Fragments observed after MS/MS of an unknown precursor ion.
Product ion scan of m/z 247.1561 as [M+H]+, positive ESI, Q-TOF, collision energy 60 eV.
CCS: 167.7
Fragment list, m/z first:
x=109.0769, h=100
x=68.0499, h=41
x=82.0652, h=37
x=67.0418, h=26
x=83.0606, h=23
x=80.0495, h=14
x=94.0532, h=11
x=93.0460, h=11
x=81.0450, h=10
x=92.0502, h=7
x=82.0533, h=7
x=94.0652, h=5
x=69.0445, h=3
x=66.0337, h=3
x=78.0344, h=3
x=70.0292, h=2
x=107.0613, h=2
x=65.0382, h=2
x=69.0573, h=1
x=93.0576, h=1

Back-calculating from [M+H]+, 247.1561 - 1.0073 yields a neutral mass of 246.1488 Da.
We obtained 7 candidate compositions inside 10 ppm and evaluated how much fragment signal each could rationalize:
C10H19FN4O2 -1.5 ppm, 100%
C13H18N4O +3.1 ppm, 100%
C11H23N2O2P -3.6 ppm, 97%
C12H23ClN2O -4.3 ppm, 50%
Rather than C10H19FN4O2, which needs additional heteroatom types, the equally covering C13H18N4O is selected (+3.1 ppm, RDBE 7).
Breaking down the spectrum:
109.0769 C6H9N2+, loss of C7H10N2O
94.0652 C6H8N+, loss of C7H11N3O
94.0532 C5H6N2+, loss of C8H13N2O
93.0460 C5H5N2+, loss of C8H14N2O
92.0502 C6H6N+, loss of C7H13N3O
83.0606 C4H7N2+, loss of C9H12N2O
82.0533 C4H6N2+, loss of C9H13N2O
81.0450 C4H5N2+, loss of C9H14N2O
80.0495 C5H6N+, loss of C8H13N3O
Matched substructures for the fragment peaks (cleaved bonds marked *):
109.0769 *C(C)c1cnn(C)c1
83.0606 *c1cnn(C)c1
82.0533 *c1cnn(C)c1
81.0450 *c1cnn(C)c1
This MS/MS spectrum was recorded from C1CC1(CC)c1noc(C(C)c2cnn(C)c2)n1, which has the formula C13H18N4O.
